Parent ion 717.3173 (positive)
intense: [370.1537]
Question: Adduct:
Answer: [2M+Na]+
Question: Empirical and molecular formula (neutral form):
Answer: C21H21N3O2
Question: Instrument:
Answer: Bruker timsTOF Pro 2
Question: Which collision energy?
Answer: 20/40/60 eV combined
Question: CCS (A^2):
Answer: 262.9
